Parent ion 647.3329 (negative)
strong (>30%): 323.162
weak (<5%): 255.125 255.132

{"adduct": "[2M-H]-", "formula": "C17H20N6O", "smiles": "c1ccnn1CCC(=O)N1CCN(c2nc3ccccc3[nH]2)CC1", "name": "1-[4-(1H-1,3-benzodiazol-2-yl)piperazin-1-yl]-3-(1H-pyrazol-1-yl)propan-1-one", "instrument": "Bruker timsTOF Pro 2", "collision_energy": "20 eV", "ccs": "259.6"}
